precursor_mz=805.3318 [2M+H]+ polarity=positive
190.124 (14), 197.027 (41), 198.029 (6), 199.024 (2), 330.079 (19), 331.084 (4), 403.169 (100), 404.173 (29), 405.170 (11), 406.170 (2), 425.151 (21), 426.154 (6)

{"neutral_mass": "402.1613", "formula": "C21H26N2O4S", "smiles": "CCC(C)NC(=O)c1ccc(CNC(=O)c2ccccc2S(=O)(=O)CC)cc1", "name": "N-(butan-2-yl)-4-({[2-(ethanesulfonyl)phenyl]formamido}methyl)benzamide", "instrument": "Bruker timsTOF Pro 2", "collision_energy": "40 eV", "ccs": "273.8"}
